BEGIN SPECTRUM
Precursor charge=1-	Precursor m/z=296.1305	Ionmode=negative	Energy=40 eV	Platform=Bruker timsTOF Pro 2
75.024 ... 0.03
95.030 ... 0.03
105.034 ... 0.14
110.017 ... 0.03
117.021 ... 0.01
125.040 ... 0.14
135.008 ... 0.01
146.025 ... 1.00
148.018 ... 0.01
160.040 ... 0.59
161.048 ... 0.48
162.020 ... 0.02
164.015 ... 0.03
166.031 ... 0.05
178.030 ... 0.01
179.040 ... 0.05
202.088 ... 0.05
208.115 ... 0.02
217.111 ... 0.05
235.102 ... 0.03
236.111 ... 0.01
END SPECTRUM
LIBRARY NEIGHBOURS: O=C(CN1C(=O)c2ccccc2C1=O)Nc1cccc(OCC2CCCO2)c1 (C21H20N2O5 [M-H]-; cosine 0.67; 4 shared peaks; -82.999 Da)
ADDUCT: [M-H]-
FORMULA: C15H20FNO4
SMILES: C(C)(C)(C)CN(CC(=O)O)C(=O)c1ccc(OC)cc1F
